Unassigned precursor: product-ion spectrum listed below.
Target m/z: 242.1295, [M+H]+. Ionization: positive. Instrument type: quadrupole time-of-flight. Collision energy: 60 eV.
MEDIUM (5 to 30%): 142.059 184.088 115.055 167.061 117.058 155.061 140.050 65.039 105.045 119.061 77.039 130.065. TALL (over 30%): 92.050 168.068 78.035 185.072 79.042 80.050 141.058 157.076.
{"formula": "C14H15N3O", "groups": "amide; pyridine", "smiles": "CCN(C(=O)c1cccnc1)c1ncccc1C"}
